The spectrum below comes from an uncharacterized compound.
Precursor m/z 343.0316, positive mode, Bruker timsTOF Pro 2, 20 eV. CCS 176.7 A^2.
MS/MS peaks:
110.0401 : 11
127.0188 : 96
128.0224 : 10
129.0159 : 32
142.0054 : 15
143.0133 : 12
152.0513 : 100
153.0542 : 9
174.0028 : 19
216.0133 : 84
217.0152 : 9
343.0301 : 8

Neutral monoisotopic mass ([M+H]+): 343.0316 - 1.0073 = 342.0243 Da
Of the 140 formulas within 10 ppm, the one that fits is C14H12ClFN2O3S (+0.6 ppm, RDBE 9).
MS2 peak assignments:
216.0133 C8H7FNO3S+, loss of C6H6ClN
174.0028 C6H5FNO2S+, loss of C8H8ClNO
152.0513 C8H7FNO+, loss of C6H6ClNO2S
110.0401 C6H5FN+, loss of C8H8ClNO3S
Possible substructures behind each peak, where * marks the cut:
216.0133 *S(=O)(=O)c1ccc(F)c(NC(C)=O)c1
152.0513 *c1ccc(F)c(NC(C)=O)c1
110.0401 *Nc1cc(*)ccc1F
The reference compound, CC(=O)Nc1cc(S(=O)(=O)Nc2cccc(Cl)c2)ccc1F, has the formula C14H12ClFN2O3S.
